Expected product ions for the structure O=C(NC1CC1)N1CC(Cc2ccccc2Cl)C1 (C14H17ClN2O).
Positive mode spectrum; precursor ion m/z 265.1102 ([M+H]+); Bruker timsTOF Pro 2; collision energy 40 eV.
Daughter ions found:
mz,intensity,formula
125.0157,100,C7H6Cl+
130.0782,19,C10H10+
129.0702,15,C10H9+
89.0387,7,C7H5+
128.0623,6,C10H8+
115.0544,4,C9H7+
165.0470,3,C10H10Cl+
98.9997,3,
